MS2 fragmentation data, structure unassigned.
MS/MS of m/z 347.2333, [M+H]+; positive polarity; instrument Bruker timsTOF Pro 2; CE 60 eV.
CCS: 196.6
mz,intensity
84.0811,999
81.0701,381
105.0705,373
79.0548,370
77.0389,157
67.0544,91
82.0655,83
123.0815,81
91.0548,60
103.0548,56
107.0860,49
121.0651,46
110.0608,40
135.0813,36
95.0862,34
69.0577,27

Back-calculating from [M+H]+, 347.2333 - 1.0073 yields a neutral mass of 346.2260 Da.
Of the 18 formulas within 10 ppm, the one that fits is C20H30N2O3 (+1.1 ppm, RDBE 7).
MS2 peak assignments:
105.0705 C8H9+, loss of C12H22N2O3
84.0811 C5H10N+, loss of C15H21NO3; tetrahydropyridinium (piperidine type)
82.0655 C5H8N+, loss of C15H23NO3
81.0701 C6H9+, loss of C14H22N2O3
79.0548 C6H7+, loss of C14H24N2O3
77.0389 C6H5+, loss of C14H26N2O3; phenyl
67.0544 C5H7+, loss of C15H24N2O3
Assign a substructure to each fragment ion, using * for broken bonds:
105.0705 *c1cc(C)ccc1C
84.0811 *C1CCN(*)CC1
82.0655 *C1CCN(*)CC1
81.0701 *C1CCC(*)CC1
The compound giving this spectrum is 4-(2,5-dimethylphenoxy)-N-(4-hydroxycyclohexyl)piperidine-1-carboxamide, C20H30N2O3, SMILES Cc1ccc(C)c(OC2CCN(C(=O)NC3CCC(O)CC3)CC2)c1.
